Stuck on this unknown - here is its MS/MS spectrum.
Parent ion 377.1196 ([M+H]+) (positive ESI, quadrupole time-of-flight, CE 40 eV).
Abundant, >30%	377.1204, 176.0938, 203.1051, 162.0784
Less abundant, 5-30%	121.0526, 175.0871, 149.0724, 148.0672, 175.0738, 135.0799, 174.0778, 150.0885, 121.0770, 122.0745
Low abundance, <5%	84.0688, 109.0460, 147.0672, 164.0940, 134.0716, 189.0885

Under [M+H]+, neutral M equals 377.1196 - 1.0073 = 376.1123 Da.
Mass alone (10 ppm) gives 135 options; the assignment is C16H17FN6O2S, error +1.5 ppm, RDBE 11.
Product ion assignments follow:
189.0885 C8H9N6+, loss of C8H9FO2S
174.0778 C8H8N5+, loss of C8H10FNO2S
109.0460 C7H6F+, loss of C9H12N6O2S; fluorobenzyl
84.0688 C4H8N2+, loss of C12H10FN4O2S
Structural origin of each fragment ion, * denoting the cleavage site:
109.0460 *c1ccc(F)cc1C
84.0688 *N1CCN(*)CC1
Hit: 1-(4-fluoro-2-methylbenzenesulfonyl)-4-{[1,2,4]triazolo[4,3-b]pyridazin-6-yl}piperazine, C16H17FN6O2S, Cc1cc(F)ccc1S(=O)(=O)N1CCN(c2ccc3nncn3n2)CC1
